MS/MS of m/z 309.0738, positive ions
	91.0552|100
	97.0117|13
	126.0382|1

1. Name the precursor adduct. [M+H]+
2. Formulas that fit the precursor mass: C8H18FO9P (-2.3 ppm), C6H18ClFN6OS2 (+3.0 ppm), C12H10F2N6S (+3.1 ppm), C14H16N2O2S2 (+3.9 ppm); 78 CHNOPSFCl formulas within 10 ppm
3. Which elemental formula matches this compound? C14H16N2O2S2
4. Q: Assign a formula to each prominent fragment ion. 91.0552 C7H7+
5. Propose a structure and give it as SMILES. O=S(=O)(Cc1ccccc1)NCc1nc(C2CC2)cs1
6. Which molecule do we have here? N-[(4-cyclopropyl-1,3-thiazol-2-yl)methyl]-1-phenylmethanesulfonamide
7. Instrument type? Bruker timsTOF Pro 2
8. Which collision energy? 60 eV
